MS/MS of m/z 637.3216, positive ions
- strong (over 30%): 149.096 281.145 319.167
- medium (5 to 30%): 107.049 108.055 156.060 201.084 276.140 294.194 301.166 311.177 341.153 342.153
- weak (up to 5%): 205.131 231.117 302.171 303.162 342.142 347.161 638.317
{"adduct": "[2M+H]+", "formula": "C17H22N2O4", "fragments": "319.167 C17H23N2O4+, 149.096 C10H13O+, 107.049 C7H7O+", "groups": "amide, imide, benzene ring", "name": "3-(2,5-dioxopyrrolidin-1-yl)-N-[(4-propoxyphenyl)methyl]propanamide", "smiles": "CCCOc1ccc(CNC(=O)CCN2C(=O)CCC2=O)cc1", "instrument": "Bruker timsTOF Pro 2", "collision_energy": "stepped 20/40/60 eV", "ccs": "240.2"}
